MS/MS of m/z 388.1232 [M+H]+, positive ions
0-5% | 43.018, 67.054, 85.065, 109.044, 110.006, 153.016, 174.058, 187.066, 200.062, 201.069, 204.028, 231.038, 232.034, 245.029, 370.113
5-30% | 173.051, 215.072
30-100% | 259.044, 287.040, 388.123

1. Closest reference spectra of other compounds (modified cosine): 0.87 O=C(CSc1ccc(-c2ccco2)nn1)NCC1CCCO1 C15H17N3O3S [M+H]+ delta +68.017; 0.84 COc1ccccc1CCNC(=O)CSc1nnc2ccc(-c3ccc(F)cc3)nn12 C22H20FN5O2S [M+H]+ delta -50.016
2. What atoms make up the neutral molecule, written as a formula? C18H18FN5O2S
3. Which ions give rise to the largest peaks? 287.040 C13H8FN4OS+; 259.044 C12H8FN4S+; 215.072 C11H8FN4+; 110.006 C5H4NS+
4. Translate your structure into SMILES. O=C(CSc1nnc2ccc(-c3ccc(F)cc3)nn12)NCC1CCCO1
5. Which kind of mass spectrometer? Orbitrap ID-X
6. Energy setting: merged NCE 20/30/60
